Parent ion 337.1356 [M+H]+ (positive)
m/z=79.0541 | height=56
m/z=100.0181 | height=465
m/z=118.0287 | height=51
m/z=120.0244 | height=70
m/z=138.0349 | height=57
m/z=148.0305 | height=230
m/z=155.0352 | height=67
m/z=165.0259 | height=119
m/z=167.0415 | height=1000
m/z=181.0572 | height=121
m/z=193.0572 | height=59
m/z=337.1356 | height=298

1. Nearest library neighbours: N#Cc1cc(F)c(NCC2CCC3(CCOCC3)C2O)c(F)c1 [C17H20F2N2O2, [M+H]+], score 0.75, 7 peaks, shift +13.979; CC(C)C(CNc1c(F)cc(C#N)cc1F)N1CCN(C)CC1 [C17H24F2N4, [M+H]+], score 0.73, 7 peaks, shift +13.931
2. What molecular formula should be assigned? C17H18F2N2O3
3. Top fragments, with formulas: 181.0572 C9H7F2N2+; 167.0415 C8H5F2N2+; 100.0181 C7H2N+
4. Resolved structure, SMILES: N#Cc1cc(F)c(N2CCC(C3CCC(C(=O)O)O3)CC2)c(F)c1
5. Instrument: Orbitrap ID-X, MSn scans merged into one pseudo-MS2
6. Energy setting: stepped or merged NCE 20/40/45/60
